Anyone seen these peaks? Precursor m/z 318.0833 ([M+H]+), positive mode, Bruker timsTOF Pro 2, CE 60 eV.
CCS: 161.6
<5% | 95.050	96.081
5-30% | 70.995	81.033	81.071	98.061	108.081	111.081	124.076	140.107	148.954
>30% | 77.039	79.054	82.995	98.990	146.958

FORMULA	C13H19NO4S2
SMILES	c1ccsc1S(=O)(=O)N1CCOC2CCC(OC)CC21
NAME	6-methoxy-4-(thiophene-2-sulfonyl)-octahydro-2H-1,4-benzoxazine
